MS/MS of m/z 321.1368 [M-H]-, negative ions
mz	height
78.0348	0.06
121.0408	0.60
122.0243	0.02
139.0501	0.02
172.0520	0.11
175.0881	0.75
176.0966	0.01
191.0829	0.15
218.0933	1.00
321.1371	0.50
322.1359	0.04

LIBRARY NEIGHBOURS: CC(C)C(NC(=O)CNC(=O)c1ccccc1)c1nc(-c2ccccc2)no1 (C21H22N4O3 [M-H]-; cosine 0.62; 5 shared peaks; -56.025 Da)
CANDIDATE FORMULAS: C18H18N4O2 (+3.4 ppm), C12H20F2N4O4 (-3.7 ppm), C13H16F2N8 (-7.8 ppm); 37 CHNOPSFCl formulas within 10 ppm
FORMULA: C18H18N4O2
PRECURSOR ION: C18H17N4O2-
SMILES: CC(C)C(NC(=O)c1ccncc1)c1nc(-c2ccccc2)no1
NAME: N-[2-methyl-1-(3-phenyl-1,2,4-oxadiazol-5-yl)propyl]pyridine-4-carboxamide
INSTRUMENT: Bruker timsTOF Pro 2
COLLISION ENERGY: 20 eV
CCS: 185.1
